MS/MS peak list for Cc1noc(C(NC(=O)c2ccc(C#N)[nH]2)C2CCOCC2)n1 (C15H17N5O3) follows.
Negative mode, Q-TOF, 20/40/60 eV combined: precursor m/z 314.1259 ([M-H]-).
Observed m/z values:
abundant: [91.030 [C5H3N2-], 200.083 [C11H10N3O-], 230.094 [C12H12N3O2-], 273.099 [C13H13N4O3-], 314.126 [C15H16N5O3-]]
less abundant: [90.022 [C5H2N2-], 116.026 [C6H2N3-], 134.036 [C6H4N3O-], 225.078 [C12H9N4O-], 226.062 [C12H8N3O2-], 255.089 [C13H11N4O2-]]
low abundance: [89.015 [C5HN2-], 118.017, 182.072 [C11H8N3-], 243.089 [C12H11N4O2-], 256.073 [C13H10N3O3-]]
CCS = 181.8
